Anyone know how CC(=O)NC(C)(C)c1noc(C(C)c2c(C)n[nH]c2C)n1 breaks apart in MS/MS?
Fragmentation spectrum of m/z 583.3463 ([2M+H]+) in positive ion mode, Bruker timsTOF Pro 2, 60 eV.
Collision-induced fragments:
30-100%: [123.0908 [C7H11N2+]]
5-30%: [100.0776 [C5H10NO+],100.0870 [C4H10N3+],232.1572 [C12H18N5+],233.1380 [C12H17N4O+]]
Collision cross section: 232.9
